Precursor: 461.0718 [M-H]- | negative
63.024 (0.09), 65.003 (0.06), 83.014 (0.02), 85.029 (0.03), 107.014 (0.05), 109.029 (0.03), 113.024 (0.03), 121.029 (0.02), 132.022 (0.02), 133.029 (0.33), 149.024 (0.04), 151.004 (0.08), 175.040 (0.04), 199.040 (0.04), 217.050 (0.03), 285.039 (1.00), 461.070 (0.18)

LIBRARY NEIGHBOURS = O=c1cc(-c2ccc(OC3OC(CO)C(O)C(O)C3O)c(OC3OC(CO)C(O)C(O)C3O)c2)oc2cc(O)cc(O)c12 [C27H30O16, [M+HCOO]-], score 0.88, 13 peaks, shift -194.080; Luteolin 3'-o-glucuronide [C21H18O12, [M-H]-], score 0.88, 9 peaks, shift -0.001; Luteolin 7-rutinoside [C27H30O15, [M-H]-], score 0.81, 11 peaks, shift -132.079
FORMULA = C21H18O12
DIAGNOSTIC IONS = 151.004 = flavonoid A-ring RDA ion (1,3A-), 113.024 = hexuronic-acid or hexose ring fragment
CLASS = Phenylpropanoids and polyketides > Flavonoids > Flavonoid glycosides
GROUPS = carboxylic acid; phenol; alcohol; glycoside; benzene ring
NAME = Luteolin-7-glucuronide
SMILES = O=C(O)C1OC(Oc2cc(O)c3c(=O)cc(-c4ccc(O)c(O)c4)oc3c2)C(O)C(O)C1O
REPORTED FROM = Cynara cardunculus, Sonchus arvensis and others
INSTRUMENT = Orbitrap ID-X, MSn scans merged into one pseudo-MS2
COLLISION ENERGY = merged NCE 20/30/40/60
